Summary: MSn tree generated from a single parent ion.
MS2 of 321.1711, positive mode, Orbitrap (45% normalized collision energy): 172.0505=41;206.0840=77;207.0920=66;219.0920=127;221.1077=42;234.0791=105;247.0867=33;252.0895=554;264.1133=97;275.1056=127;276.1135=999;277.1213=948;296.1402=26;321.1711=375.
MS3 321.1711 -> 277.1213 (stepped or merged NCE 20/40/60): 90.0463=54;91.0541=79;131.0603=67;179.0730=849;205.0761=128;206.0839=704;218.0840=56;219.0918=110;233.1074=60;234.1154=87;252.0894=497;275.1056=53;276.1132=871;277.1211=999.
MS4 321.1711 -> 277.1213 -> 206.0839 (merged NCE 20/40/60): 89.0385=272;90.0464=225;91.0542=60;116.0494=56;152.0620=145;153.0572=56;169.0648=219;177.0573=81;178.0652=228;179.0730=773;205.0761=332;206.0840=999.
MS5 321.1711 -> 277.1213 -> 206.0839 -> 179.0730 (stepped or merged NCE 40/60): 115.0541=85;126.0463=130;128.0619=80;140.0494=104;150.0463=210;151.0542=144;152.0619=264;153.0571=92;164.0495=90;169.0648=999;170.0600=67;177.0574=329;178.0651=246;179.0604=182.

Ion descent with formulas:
C19H21N4O+ -(C2H6N)-> C17H15N3O+ -(C3H5NO)-> C14H10N2+ -(CHN)-> C13H9N+
adduct: [M+H]+
formula: C19H20N4O
smiles: CN(C)Cc1ccc(-c2nc3cccc4c3n2CCNC4=O)cc1
